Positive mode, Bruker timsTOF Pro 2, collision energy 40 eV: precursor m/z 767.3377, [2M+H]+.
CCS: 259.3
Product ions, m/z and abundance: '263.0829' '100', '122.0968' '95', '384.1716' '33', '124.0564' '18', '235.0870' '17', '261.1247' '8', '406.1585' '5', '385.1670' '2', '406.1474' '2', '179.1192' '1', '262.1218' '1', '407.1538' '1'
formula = C21H22FN3O3
precursor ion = C42H45F2N6O6+
fragments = 384.1716 C21H23FN3O3+, 263.0829 C13H12FN2O3+, 122.0968 C8H12N+
name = N-(2,3-dimethylphenyl)-2-{[1-(2-fluorophenyl)-5-oxopyrrolidin-3-yl]formamido}acetamide
smiles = Cc1cccc(NC(=O)CNC(=O)C2CC(=O)N(c3ccccc3F)C2)c1C
